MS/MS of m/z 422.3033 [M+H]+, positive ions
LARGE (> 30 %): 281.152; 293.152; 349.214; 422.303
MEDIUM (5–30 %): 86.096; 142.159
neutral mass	421.2954
formula	C24H35N7
fragments	349.214 C20H25N6+; 293.152 C16H17N6+; 281.152 C15H17N6+; 142.159 C9H20N+; 86.096 C5H12N+
smiles	Cc1cc(N)c2cc(Nc3cc(C)nc(NC(C)CCCN(CC)CC)n3)ccc2n1
instrument	Orbitrap ID-X
collision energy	merged NCE 20/45/60
